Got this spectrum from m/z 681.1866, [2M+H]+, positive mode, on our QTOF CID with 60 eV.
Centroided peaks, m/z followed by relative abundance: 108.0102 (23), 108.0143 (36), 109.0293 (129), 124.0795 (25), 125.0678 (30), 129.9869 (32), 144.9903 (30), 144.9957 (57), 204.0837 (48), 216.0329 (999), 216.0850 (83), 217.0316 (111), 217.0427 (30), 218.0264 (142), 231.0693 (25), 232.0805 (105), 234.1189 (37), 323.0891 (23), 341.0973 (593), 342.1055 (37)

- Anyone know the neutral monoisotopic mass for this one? 340.0893
- What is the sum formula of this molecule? C15H17FN2O4S
- Precursor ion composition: C30H35F2N4O8S2+
- Which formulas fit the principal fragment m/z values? 216.0329 C8H10NO4S+; 144.9957 C5H5O3S+
- Detected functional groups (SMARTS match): amide; sulfonamide; benzene ring; furan; aryl fluoride
- Annotation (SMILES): Cc1cc(NC(=O)c2cc(S(=O)(=O)N(C)C)oc2C)ccc1F
